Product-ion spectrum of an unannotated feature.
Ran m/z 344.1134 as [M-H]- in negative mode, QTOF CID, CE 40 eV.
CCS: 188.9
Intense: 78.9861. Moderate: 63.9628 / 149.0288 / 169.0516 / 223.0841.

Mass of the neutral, [M-H]- basis: 344.1134 + 1.0073 = 345.1207 Da
Accurate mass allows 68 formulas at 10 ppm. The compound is C16H21F2NO3S (-1.0 ppm, 6 rings plus double bonds).
What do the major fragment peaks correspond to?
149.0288 C5H9O3S-, loss of C11H11F2N
78.9861 CH3O2S-, loss of C15H17F2NO
63.9628 O2S-, loss of C16H20F2NO
Substructures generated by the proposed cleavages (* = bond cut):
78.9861 *S(C)(=O)=O
All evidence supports C16H21F2NO3S with the connectivity CS(=O)(=O)CCC(=O)NC(c1ccc(F)cc1F)C1CCCC1.
